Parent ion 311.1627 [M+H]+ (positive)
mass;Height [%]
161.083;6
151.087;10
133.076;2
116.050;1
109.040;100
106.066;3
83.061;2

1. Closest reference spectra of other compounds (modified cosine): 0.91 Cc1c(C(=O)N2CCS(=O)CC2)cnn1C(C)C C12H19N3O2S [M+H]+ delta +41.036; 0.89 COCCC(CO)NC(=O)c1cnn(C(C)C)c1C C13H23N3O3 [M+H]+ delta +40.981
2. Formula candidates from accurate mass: C16H18N6O (+3.9 ppm), C13H22N6OS (-7.0 ppm), C15H25F3OS (-7.7 ppm), C13H24F2N2O2S (+8.9 ppm); 31 CHNOPSFCl formulas within 10 ppm
3. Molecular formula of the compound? C16H18N6O
4. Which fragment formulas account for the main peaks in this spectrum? 161.083 C8H9N4+, 151.087 C8H11N2O+, 109.040 C5H5N2O+
5. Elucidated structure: Cc1nn(C(C)C)cc1C(=O)Nc1cccc(-c2cn[nH]n2)c1
6. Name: 3-methyl-1-(propan-2-yl)-N-[3-(2H-1,2,3-triazol-4-yl)phenyl]-1H-pyrazole-4-carboxamide
7. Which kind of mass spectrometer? Bruker timsTOF Pro 2
8. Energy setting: 40 eV
9. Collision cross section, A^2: 176.2
